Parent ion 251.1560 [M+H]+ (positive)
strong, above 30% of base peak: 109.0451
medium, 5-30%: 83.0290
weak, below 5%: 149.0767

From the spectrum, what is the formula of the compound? C14H19FN2O. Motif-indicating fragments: 109.0451 = fluorobenzyl. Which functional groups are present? amide; primary amine; benzene ring; aryl fluoride. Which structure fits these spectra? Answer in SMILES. NCCCC(=O)N(Cc1cccc(F)c1)C1CC1. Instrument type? Bruker timsTOF Pro 2. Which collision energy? 40 eV. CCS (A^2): 161.4.
